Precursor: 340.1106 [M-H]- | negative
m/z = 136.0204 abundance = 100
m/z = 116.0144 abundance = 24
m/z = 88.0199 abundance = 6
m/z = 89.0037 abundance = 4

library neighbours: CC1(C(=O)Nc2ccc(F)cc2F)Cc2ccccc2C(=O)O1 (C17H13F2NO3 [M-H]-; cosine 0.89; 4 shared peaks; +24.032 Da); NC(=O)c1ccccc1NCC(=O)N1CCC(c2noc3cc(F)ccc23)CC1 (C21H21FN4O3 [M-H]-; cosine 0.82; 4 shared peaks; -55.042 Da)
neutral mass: 341.1176
candidate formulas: C10H18ClF2N7O2 (+0.1 ppm), C18H16FN3O3 (+0.9 ppm), C7H19ClF3N7O3 (-3.3 ppm), C16H16ClN7 (+6.8 ppm), C14H12FN9O (+8.8 ppm); 63 CHNOPSFCl formulas within 10 ppm
formula: C18H16FN3O3
smiles: N#Cc1ccc(OC2CCN(c3ccc(C(=O)O)cn3)CC2)c(F)c1
name: 6-[4-(4-cyano-2-fluorophenoxy)piperidin-1-yl]pyridine-3-carboxylic acid
instrument: Bruker timsTOF Pro 2
collision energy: 60 eV
ccs: 196.5
